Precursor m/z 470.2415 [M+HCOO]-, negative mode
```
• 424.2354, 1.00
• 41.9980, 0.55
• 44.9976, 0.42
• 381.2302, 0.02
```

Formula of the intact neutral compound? C23H31N5O3
Can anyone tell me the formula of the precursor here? C24H32N5O5-
Which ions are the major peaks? 424.2354 C23H30N5O3-; 41.9980 CNO-
Are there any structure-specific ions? 41.9980 = cyanate
Annotation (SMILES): COc1ccccc1CC(C)CC(=O)N1CCN(c2nnc(C)c(C)c2C(N)=O)CC1
Instrument: Orbitrap ID-X
CE: NCE 20
